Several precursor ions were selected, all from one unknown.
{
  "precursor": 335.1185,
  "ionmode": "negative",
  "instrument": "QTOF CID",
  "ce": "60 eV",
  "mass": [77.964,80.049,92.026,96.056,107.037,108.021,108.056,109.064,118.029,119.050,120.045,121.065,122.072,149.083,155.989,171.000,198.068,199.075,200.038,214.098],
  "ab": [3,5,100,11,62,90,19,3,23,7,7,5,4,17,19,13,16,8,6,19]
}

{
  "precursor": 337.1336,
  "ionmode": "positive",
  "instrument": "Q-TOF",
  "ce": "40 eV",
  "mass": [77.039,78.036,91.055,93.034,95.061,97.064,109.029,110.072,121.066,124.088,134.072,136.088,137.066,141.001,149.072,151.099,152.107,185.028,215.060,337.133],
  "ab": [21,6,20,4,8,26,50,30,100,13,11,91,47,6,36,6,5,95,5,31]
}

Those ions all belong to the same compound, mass 336.1258 from 335.1185 as [M-H]-, 336.1263 from 337.1336 as [M+H]+.
1. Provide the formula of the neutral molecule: C15H20N4O3S
2. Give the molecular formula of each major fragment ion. from the [M+H]+ precursor, 185.028 C8H9O3S+; 136.088 C7H10N3+; 121.066 C8H9O+; 110.072 C5H8N3+; 77.039 C6H5+
3. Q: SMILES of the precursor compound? CCOc1ccc(S(=O)(=O)NC2CCc3nnc(C)n3C2)cc1
